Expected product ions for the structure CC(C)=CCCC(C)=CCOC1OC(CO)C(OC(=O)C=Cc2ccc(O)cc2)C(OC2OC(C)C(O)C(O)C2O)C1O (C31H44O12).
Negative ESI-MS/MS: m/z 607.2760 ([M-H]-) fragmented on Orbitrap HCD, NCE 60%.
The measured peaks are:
> 30 %: 145.0292	117.0343. 5–30 %: 59.0135	119.0499	71.0135. ≤ 5 %: 85.0292	113.0241	163.0398.
